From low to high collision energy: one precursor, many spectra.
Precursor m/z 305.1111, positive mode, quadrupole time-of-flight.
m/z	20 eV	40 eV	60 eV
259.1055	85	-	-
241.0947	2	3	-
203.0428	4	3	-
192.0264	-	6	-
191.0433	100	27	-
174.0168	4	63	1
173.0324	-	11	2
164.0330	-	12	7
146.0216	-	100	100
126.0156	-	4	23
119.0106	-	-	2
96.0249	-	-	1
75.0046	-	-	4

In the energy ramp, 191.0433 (C7H6F3N2O+) starts as the base peak and 146.0216 (C6H3F3N+) ends as it.
Which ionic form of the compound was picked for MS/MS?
[M+H]+
Formula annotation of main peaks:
259.1055 C12H14F3N2O+; 191.0433 C7H6F3N2O+; 174.0168 C7H3F3NO+; 173.0324 C7H4F3N2+; 146.0216 C6H3F3N+
Molecular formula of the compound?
C13H15F3N2O3
Structure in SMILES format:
CCC(C)C(NC(=O)c1ccc(C(F)(F)F)cn1)C(=O)O
